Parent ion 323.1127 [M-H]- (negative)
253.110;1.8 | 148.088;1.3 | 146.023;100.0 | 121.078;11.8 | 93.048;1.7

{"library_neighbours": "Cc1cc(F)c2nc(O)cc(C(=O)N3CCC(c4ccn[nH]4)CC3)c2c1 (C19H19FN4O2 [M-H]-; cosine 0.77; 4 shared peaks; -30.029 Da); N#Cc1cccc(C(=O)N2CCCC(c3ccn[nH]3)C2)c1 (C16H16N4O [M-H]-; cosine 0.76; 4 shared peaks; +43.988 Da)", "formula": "C15H15F3N4O", "rdbe": "9", "smiles": "O=C(c1cccnc1C(F)(F)F)N1CCC(c2ncc[nH]2)CC1", "name": "3-[4-(1H-imidazol-2-yl)piperidine-1-carbonyl]-2-(trifluoromethyl)pyridine", "instrument": "Bruker timsTOF Pro 2", "collision_energy": "40 eV", "ccs": "169.5"}
